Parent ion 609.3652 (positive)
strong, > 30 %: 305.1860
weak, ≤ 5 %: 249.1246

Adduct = [2M+H]+
Formula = C17H24N2O3
Precursor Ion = C34H49N4O6+
Fragments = 305.1860 C17H25N2O3+
Smiles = CC(C)(C)NC(=O)c1ccc(NC(=O)C2CCOCC2)cc1
Name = N-[4-(tert-butylcarbamoyl)phenyl]oxane-4-carboxamide
Instrument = Bruker timsTOF Pro 2
Collision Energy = 20 eV
Ccs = 257.3
